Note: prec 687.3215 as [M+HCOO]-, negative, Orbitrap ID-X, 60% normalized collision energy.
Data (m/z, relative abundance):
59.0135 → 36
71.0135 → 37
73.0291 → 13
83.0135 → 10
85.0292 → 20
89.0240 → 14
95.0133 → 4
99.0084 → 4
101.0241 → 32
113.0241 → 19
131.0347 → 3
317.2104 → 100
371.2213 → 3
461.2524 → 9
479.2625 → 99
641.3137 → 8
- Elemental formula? C32H50O13
- So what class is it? Lipids and lipid-like molecules > Prenol lipids > Terpene glycosides
- What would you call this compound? Steviolbioside
- What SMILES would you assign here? C=C1CC23CCC4C(C)(C(=O)O)CCCC4(C)C2CCC1(OC1OC(CO)C(O)C(O)C1OC1OC(CO)C(O)C(O)C1O)C3
